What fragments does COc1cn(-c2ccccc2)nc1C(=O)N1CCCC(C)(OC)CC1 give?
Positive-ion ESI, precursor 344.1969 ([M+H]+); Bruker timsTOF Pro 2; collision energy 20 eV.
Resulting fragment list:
201.0667:276 218.0931:58 230.0930:47 312.1708:999 344.1974:126
